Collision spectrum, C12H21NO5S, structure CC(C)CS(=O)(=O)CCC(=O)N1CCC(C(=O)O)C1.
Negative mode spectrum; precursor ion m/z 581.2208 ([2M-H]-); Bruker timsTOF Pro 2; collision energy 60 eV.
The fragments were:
m/z: 63.962; Int: 49 O2S-
m/z: 70.029; Int: 25 C3H4NO-
m/z: 121.033; Int: 999 C4H9O2S-
m/z: 124.077; Int: 184 C7H10NO-
m/z: 168.066; Int: 611 C8H10NO3-
CCS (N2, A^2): 230.7
